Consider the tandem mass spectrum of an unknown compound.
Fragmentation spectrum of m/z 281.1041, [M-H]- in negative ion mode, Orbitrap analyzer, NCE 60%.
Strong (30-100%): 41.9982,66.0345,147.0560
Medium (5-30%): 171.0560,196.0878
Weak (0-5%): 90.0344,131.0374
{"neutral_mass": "282.1117", "formula": "C15H14N4O2", "rdbe": "11", "groups": "lactam; urea; benzene ring", "smiles": "CC(=C1C(=O)Nc2ccc(NC(N)=O)cc21)c1ccc[nH]1"}
